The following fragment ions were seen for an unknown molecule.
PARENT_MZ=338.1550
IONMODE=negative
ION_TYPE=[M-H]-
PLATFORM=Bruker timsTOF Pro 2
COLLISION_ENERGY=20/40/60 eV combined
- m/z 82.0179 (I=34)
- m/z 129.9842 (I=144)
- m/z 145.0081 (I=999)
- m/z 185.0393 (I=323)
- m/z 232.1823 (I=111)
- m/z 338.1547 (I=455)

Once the [M-H]- adduct is accounted for, M = 338.1550 + 1.0073 = 339.1623 Da.
Within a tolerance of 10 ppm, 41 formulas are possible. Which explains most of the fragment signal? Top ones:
C13H26FN3O4S -1.6 ppm, 100%
C16H25N3O3S +1.8 ppm, 100%
C10H26N7O2PS +4.9 ppm, 100%
C9H22FN9O2S +6.4 ppm, 100%
Rather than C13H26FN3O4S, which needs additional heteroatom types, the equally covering C16H25N3O3S is selected (+1.8 ppm, RDBE 6).
Fragment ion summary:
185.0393 C7H9N2O2S-, loss of C9H15NO
145.0081 C4H5N2O2S-, loss of C12H19NO
129.9842 C3H2N2O2S-, loss of C13H22NO
So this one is N-cyclooctyl-2-[(1-cyclopropyl-1H-imidazol-2-yl)sulfonyl]acetamide, C16H25N3O3S, with SMILES O=C(CS(=O)(=O)c1nccn1C1CC1)NC1CCCCCCC1.
